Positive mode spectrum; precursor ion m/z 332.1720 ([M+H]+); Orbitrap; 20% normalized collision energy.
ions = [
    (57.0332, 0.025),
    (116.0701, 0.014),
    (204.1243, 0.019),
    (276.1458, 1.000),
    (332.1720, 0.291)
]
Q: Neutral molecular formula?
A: C16H21N5O3
Q: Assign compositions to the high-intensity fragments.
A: 276.1458 C13H18N5O2+
Q: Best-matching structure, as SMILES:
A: CCc1nc(-c2ccc(N3CCN(C(=O)COC)CC3)nc2)no1
